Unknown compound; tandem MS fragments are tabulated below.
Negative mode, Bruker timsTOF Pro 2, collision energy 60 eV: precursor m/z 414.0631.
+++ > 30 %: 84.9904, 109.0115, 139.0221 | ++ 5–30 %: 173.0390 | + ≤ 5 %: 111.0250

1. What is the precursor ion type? [M-H]-
2. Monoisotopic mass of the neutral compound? 415.0701
3. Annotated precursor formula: C18H15F3NO5S-
4. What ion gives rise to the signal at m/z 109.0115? C6H5S-
5. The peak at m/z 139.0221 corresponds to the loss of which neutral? C11H8F3NO4
6. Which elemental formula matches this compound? C18H16F3NO5S
7. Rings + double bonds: 10
8. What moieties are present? carboxylic acid, amide, benzene ring, thiophene, trifluoromethyl
9. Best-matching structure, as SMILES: O=C(O)CC(NC(=O)c1cc2c(s1)CCOC2)c1ccc(OC(F)(F)F)cc1
